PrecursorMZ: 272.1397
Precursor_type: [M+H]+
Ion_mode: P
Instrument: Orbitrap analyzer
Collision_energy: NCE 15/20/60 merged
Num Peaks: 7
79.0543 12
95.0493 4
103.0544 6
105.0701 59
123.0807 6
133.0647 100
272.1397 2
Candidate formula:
C15H17N3O2
Functional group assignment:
amide; benzene ring
Structure, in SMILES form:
Cc1cccc(C(=O)NCc2noc(C3CC3)n2)c1C
